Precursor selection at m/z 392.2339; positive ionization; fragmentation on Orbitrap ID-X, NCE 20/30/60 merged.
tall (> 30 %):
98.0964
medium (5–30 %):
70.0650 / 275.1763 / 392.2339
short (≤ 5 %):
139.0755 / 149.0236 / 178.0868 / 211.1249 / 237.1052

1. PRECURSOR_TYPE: [M+H]+
2. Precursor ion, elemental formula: C24H30N3O2+
3. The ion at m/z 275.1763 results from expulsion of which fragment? C8H7N
4. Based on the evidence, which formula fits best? C24H29N3O2
5. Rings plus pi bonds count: 12
6. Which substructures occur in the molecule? amide; methoxy; tertiary amine; benzene ring; indole; piperidine
7. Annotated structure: c1cc(OC)ccc1C(CNC(=O)C1CCCCN1C)c1c[nH]c2ccccc12
